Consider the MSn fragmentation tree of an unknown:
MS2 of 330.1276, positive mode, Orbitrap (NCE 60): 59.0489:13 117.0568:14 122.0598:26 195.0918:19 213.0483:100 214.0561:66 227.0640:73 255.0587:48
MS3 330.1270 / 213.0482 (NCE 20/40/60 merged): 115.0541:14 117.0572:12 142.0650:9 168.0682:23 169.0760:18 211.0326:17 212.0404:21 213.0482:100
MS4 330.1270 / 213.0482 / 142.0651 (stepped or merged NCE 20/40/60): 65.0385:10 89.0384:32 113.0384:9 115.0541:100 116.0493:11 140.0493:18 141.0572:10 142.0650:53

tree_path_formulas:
C17H20N3O2S+, minus C5H11NO2 gives C12H9N2S+
Ion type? [M+H]+. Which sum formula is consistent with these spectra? C17H19N3O2S. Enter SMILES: COCCNC(=O)CCc1csc2nc(-c3ccccc3)cn12.
